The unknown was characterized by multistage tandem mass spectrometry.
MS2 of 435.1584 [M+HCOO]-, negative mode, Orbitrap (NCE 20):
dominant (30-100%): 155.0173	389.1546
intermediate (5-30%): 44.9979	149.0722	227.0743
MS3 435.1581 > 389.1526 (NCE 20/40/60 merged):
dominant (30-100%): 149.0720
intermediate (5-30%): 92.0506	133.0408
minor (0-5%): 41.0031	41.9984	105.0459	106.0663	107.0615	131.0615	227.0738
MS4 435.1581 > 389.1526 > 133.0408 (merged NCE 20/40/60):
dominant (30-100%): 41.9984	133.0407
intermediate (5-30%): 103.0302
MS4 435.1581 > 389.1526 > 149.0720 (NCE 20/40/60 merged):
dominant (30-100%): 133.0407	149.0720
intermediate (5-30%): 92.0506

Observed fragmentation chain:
C22H20FN6O3- -(CH2O2)-> C21H18FN6O- -(C14H13FN4)-> C7H5N2O-
C22H20FN6O3- -(CH2O2)-> C21H18FN6O- -(C13H9FN4)-> C8H9N2O-
1. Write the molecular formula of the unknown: C21H19FN6O
2. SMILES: c1cc(-c2nc3cnccn3c2NCCC(=O)NCc2ccccn2)ccc1F
3. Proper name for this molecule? 3-{[2-(4-FLUOROPHENYL)IMIDAZO[1,2-A]PYRAZIN-3-YL]AMINO}-N-[(PYRIDIN-2-YL)METHYL]PROPANAMIDE
